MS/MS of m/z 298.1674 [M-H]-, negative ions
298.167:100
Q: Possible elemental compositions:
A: C16H21N5O (+0.2 ppm), C13H22FN5O2 (-3.6 ppm), C11H21F4N5 (+4.6 ppm), C15H25NO5 (+4.7 ppm); 8 CHNOPSFCl formulas within 5 ppm
Q: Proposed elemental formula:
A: C16H21N5O
Q: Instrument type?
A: Orbitrap ID-X
Q: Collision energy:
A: NCE 20
